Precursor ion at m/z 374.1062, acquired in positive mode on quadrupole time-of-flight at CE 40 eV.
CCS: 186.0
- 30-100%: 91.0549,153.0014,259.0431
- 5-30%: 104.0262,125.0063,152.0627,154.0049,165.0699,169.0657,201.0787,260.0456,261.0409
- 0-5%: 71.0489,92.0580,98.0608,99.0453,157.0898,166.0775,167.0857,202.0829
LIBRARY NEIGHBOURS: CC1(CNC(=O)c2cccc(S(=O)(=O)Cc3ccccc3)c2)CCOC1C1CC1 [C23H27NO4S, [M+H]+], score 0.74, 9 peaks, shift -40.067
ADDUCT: [M+H]+
CANDIDATE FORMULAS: C19H19NO5S (+1.4 ppm), C17H21F2NO2S2 (+2.0 ppm), C8H20Cl2F3N7O2 (-4.9 ppm), C17H22ClFNO3P (-5.5 ppm); 114 CHNOPSFCl formulas within 10 ppm
FORMULA: C19H19NO5S
SMILES: O=C(NC1CC(C(=O)O)C1)c1cccc(S(=O)(=O)Cc2ccccc2)c1
NAME: (1s,3s)-3-(3-phenylmethanesulfonylbenzamido)cyclobutane-1-carboxylic acid
